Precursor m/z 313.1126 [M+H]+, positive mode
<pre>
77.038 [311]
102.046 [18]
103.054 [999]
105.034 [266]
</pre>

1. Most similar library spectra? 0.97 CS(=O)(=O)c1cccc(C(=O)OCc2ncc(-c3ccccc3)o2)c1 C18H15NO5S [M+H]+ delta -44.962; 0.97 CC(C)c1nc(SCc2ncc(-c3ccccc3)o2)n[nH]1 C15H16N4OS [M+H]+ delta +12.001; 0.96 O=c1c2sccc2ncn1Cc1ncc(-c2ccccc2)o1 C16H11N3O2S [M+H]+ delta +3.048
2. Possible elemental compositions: C17H22Cl2O (+1.8 ppm), C16H16N4OS (+2.7 ppm), C21H13FN2 (-3.1 ppm); 50 CHNOPSFCl formulas within 10 ppm
3. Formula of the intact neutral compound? C16H16N4OS
4. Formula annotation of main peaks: 77.038 C6H5+
5. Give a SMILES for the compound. Cc1nnc(SCc2ncc(-c3ccccc3)o2)n1C1CC1
6. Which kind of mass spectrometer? Bruker timsTOF Pro 2
7. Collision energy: 60 eV
8. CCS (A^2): 175.1
